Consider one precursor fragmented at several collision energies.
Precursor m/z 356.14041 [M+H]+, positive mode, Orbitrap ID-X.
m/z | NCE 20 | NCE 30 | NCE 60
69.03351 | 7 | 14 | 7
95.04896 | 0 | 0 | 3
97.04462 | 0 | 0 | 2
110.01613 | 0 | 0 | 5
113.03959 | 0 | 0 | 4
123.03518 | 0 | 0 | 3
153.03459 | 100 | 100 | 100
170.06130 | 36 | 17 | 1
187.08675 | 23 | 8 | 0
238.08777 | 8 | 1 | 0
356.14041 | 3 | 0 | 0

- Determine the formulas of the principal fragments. 187.08675 C11H11N2O+, 170.06130 C8H9FNO2+, 153.03459 C8H6FO2+, 69.03351 C4H5O+
- What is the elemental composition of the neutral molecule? C19H18FN3O3
- 2D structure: COc1ccc(C(=O)NCC(C)c2nc(-c3ccccc3)no2)c(F)c1
